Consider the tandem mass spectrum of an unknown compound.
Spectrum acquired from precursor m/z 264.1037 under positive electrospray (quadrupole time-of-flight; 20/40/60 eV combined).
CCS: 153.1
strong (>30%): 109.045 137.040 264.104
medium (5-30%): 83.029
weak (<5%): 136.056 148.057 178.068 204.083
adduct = [M+H-CH3OH]+
formula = C15H18FNO4
smiles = COCC1(C(=O)O)CCCN1C(=O)c1cc(F)ccc1C
